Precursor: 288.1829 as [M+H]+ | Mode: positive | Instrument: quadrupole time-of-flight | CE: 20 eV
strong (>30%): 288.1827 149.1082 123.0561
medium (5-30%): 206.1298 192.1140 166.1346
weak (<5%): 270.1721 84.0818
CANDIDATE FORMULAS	C12H22FN5O2 (-0.5 ppm), C14H26ClN3O (-2.8 ppm), C15H21N5O (+3.5 ppm), C15H29NS2 (+5.2 ppm), C12H25N5OS (-8.2 ppm); 10 CHNOPSFCl formulas within 10 ppm
FORMULA	C15H21N5O
FRAGMENTS	206.1298 C11H16N3O+, 192.1140 C10H14N3O+, 166.1346 C9H16N3+, 149.1082 C9H13N2+, 123.0561 C6H7N2O+
DIAGNOSTIC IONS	84.0818 = tetrahydropyridinium (piperidine type)
SMILES	Cc1[nH]nc(C(=O)N2CCCCC2c2ccnn2C)c1C
